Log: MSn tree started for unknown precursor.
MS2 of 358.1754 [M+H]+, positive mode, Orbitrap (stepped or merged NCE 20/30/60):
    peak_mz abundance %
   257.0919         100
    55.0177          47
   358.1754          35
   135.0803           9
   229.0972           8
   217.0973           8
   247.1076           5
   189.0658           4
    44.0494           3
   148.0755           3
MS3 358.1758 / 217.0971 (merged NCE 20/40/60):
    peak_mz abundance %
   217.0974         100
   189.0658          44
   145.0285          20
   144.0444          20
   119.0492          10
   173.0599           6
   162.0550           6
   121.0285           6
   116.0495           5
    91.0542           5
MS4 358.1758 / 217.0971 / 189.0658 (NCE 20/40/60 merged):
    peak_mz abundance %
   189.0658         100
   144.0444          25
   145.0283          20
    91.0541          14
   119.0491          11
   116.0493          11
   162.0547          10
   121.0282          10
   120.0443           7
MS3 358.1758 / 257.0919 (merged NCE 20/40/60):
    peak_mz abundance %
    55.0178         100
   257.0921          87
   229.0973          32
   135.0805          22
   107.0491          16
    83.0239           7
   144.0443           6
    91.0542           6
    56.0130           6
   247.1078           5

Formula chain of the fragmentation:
C19H24N3O4+, minus C7H11NO2 gives C12H13N2O2+, minus C2H4 gives C10H9N2O2+
C19H24N3O4+, minus C5H11NO gives C14H13N2O3+
formula	C19H23N3O4
smiles	CCOc1ccc(-c2cc(=O)n(CC(=O)NCC3CCCO3)cn2)cc1
